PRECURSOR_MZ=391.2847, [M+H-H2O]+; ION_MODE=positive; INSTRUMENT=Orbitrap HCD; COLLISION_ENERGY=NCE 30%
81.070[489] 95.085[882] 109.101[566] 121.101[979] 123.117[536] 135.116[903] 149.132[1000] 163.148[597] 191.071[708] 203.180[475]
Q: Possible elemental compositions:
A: C20H36F4N4 (+0.9 ppm), C24H40O5 (+1.0 ppm), C21H41FO6 (-1.8 ppm), C19H41ClN4O3 (+3.1 ppm), C17H37FN6O4 (+4.8 ppm); 15 CHNOPSFCl formulas within 5 ppm
Q: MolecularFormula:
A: C24H40O5
Q: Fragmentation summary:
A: 163.148 C12H19+; 149.132 C11H17+; 135.116 C10H15+; 121.101 C9H13+; 95.085 C7H11+
Q: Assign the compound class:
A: Prenol lipids / Diterpenoids
Q: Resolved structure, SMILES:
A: C=C1CCC2C(C)(C)C(O)CCC2(C)C1CCC(C)CCOC(=O)CCC(=O)O
